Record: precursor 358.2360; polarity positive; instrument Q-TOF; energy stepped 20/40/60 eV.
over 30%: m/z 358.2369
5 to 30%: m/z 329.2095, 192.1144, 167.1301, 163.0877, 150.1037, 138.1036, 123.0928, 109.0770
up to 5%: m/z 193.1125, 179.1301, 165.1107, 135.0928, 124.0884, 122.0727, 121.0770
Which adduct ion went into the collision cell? [M+H]+. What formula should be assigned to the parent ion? C18H28N7O+. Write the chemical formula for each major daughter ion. 329.2095 C17H25N6O+; 192.1144 C10H14N3O+; 167.1301 C8H15N4+; 163.0877 C9H11N2O+; 150.1037 C8H12N3+; 138.1036 C7H12N3+; 123.0928 C7H11N2+; 109.0770 C6H9N2+. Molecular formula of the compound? C18H27N7O. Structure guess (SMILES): Cc1c(C2CNCC2C(=O)N2CCN(c3cnn(C)c3)CC2)cnn1C.
